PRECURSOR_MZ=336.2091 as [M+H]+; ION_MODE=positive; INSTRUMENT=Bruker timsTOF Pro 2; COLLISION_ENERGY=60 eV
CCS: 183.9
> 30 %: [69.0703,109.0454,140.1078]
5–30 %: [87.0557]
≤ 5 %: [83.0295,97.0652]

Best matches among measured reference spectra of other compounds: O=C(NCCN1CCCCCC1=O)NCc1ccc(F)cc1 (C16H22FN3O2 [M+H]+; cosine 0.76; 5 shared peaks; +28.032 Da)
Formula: C18H26FN3O2
What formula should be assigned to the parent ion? C18H27FN3O2+
Propose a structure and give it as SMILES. CC(Cc1ccccc1F)NC(=O)NCCNC(=O)C1CCCC1
